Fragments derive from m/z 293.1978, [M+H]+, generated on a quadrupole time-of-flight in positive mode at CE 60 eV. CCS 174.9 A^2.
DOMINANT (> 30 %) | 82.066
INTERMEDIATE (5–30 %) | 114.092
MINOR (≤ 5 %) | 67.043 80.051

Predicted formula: C15H24N4O2. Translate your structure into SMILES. COC1CC(C(=O)Nc2cc(C3CCCC3)[nH]n2)N(C)C1.
